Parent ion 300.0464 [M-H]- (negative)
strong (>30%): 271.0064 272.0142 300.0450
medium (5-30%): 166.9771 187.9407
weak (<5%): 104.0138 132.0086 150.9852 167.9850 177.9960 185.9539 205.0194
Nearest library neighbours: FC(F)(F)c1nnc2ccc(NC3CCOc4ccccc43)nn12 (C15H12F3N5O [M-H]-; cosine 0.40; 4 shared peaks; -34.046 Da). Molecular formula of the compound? C13H16ClNO3S. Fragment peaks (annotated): 272.0142 C11H11ClNO3S-, 271.0064 C11H10ClNO3S-. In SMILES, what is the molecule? CCOc1cc(C(=S)N2CCOCC2)cc(Cl)c1O. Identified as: 2-chloro-6-ethoxy-4-(4-morpholinylcarbothioyl)phenol. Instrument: Orbitrap ID-X, MSn scans merged into one pseudo-MS2. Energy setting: stepped or merged NCE 20/30/40/60.
